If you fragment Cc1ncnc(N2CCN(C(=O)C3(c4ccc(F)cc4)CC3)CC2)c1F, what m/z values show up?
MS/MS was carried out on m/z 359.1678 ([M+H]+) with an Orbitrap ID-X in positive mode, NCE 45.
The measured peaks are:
strong (>30%): 135.060 [C9H8F+] 232.113 [C14H15FNO+]
medium (5-30%): 70.065 [C4H8N+] 154.077 [C7H9FN3+] 161.076 359.167 [C19H21F2N4O+]
weak (<5%): 56.049 [C3H6N+] 71.060 72.044 [C3H6NO+] 115.054 [C9H7+] 128.062 [C5H7FN3+] 146.052 147.060 [C10H8F+] 197.119 [C9H14FN4+] 204.082 [C12H11FNO+] 230.097 [C14H13FNO+]
